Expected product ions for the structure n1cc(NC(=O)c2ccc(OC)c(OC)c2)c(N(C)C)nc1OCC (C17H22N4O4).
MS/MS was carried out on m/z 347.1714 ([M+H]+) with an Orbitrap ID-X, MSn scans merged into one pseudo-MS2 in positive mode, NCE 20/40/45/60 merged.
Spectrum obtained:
51.023,7.7
65.038,12.3
66.046,28.0
71.060,9.1
77.038,22.0
79.054,14.7
92.026,8.1
94.041,16.2
95.049,17.5
121.028,37.8
122.036,28.5
137.060,12.5
165.054,100.0
285.098,14.0
301.130,11.9
347.171,27.0
